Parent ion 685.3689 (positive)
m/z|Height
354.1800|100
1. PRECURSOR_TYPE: [2M+Na]+
2. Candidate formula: C18H25N3O3
3. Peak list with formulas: 354.1800 C18H25N3NaO3+
4. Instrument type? Bruker timsTOF Pro 2
5. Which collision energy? 60 eV
6. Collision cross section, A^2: 255.2
